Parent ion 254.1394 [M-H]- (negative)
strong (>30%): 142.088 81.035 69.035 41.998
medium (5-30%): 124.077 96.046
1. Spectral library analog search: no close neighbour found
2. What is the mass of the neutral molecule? 255.1471
3. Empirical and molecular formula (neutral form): C13H21NO4
4. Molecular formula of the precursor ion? C13H20NO4-
5. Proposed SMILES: O=C(O)CC1CCN(C(=O)CC2CCCO2)CC1
6. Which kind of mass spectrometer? Orbitrap ID-X
7. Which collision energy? 60% (normalized)
